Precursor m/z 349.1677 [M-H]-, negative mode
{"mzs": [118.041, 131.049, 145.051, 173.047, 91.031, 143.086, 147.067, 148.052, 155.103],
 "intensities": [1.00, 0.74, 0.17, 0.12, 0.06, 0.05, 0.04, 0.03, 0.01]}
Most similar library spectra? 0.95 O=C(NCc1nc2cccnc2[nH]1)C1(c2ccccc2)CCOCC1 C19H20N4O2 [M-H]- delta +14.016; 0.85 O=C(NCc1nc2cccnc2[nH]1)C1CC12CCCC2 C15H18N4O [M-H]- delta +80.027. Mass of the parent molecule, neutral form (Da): 350.1743. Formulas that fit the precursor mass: C17H31FO2S2 (+0.1 ppm), C20H22N4O2 (+2.0 ppm), C17H26ClF3N2 (+3.8 ppm), C15H22F4N4O (+5.7 ppm); 47 CHNOPSFCl formulas within 10 ppm. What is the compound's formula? C20H22N4O2. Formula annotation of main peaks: 145.051 C7H5N4-, 131.049 C9H7O-, 118.041 C6H4N3-. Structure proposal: Cc1ccc(C2(C(=O)NCc3nc4cccnc4[nH]3)CCOCC2)cc1. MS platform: Bruker timsTOF Pro 2. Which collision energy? 60 eV. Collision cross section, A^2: 191.9.
